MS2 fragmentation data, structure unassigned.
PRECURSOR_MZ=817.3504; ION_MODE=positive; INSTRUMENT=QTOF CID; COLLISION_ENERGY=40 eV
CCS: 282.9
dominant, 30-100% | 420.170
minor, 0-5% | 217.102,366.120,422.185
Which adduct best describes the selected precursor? [2M+Na]+
From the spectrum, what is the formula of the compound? C22H24FN3O3
Propose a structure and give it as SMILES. COc1ccc(C(=O)NCCc2nc3c(F)cccc3n2C)c(OCC2CC2)c1
